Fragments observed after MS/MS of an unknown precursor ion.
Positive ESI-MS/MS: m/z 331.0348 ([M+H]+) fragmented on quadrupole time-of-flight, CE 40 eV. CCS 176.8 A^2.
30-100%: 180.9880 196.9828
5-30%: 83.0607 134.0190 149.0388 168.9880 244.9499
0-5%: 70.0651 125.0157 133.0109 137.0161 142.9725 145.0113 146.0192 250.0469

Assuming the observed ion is [M+H]+, M is 331.0348 - 1.0073 = 330.0275 Da.
Mass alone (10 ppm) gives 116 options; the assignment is C13H15ClN2O2S2, error +3.6 ppm, RDBE 7.
Proposed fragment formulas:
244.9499 C9H6ClO2S2+, loss of C4H10N2
180.9880 C9H6ClS+, loss of C4H10N2O2S
168.9880 C8H6ClS+, loss of C5H10N2O2S
145.0113 C9H5S+, loss of C4H11ClN2O2S
83.0607 C4H7N2+, loss of C9H9ClO2S2
Portions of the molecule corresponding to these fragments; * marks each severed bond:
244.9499 *S(=O)(=O)c1c(C)sc2ccc(Cl)cc12
180.9880 *c1c(C)sc2ccc(Cl)cc12
168.9880 *c1sc2ccc(Cl)cc2c1*
145.0113 *c1ccc2sc(C)c(*)c2c1
Note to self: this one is Cc1sc2ccc(Cl)cc2c1S(=O)(=O)N1CCC(N)C1, C13H15ClN2O2S2.
